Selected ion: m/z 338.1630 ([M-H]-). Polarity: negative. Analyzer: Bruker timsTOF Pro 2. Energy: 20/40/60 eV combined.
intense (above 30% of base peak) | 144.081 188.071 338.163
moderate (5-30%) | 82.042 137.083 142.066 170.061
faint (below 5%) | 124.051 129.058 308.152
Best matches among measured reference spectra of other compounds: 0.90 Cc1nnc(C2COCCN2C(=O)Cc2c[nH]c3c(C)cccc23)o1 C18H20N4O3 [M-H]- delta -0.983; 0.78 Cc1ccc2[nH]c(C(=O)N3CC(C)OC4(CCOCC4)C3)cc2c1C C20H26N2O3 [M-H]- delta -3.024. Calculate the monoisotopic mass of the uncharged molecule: 339.1695. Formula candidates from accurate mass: C18H21N5O2 (+2.2 ppm), C17H26ClN3O2 (-3.2 ppm), C14H29NO6S (-3.8 ppm), C10H26ClN9S (-5.2 ppm); 33 CHNOPSFCl formulas within 10 ppm. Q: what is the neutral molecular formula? C18H21N5O2. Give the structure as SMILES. Cc1cccc2[nH]cc(CC(=O)N3CCOCC3c3ncnn3C)c12. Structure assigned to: 1-[3-(1-methyl-1H-1,2,4-triazol-5-yl)morpholin-4-yl]-2-(4-methyl-1H-indol-3-yl)ethan-1-one.
